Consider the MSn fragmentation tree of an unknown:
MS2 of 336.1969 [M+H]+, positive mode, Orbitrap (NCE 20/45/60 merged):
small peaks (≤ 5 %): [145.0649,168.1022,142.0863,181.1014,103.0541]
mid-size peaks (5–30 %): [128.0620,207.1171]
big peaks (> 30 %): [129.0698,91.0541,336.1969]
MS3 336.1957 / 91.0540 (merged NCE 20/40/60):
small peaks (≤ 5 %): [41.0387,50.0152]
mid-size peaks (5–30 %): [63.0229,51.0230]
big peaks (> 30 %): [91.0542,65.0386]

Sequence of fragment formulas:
C22H26NO2+, minus C15H19NO2 gives C7H7+
formula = C22H25NO2
class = Diphenylmethanes
smiles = O=C(O)C1CCCN(CCC=C(c2ccccc2)c2ccccc2)C1
